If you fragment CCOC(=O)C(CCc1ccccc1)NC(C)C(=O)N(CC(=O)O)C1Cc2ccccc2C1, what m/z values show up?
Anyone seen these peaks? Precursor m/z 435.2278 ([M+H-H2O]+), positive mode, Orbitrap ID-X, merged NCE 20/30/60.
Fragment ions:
abundant [> 30 %]	117.0696 245.1287 91.0540
less abundant [5–30 %]	129.0656 115.0541
low abundance [≤ 5 %]	389.1874 361.1916 56.0494
